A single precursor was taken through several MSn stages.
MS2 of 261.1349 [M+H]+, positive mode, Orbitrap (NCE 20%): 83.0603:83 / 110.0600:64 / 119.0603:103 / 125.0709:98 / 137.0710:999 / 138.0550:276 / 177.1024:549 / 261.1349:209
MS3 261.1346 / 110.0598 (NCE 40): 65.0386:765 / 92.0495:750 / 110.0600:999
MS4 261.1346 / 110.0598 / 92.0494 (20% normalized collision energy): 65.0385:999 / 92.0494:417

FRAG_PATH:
C13H17N4O2+, minus C7H9N3O gives C6H8NO+, minus H2O gives C6H6N+
formula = C13H16N4O2
smiles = Cc1cccc(C(=O)NC(C)(C)c2noc(C)n2)n1
